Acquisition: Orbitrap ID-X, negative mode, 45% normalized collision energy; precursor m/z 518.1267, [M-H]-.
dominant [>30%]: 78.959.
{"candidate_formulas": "C23H32Cl2NO6P (-0.9 ppm), C17H26F4N5O5PS (+2.2 ppm), C23H22N9O2PS (-2.9 ppm); 238 CHNOPSFCl formulas within 5 ppm", "formula": "C23H32Cl2NO6P", "class": "Steroids and steroid derivatives / Estrane steroids", "smiles": "CC12CCC3c4ccc(OC(=O)N(CCCl)CCCl)cc4CCC3C1CCC2OP(=O)(O)O", "name": "Estramustine phosphate"}
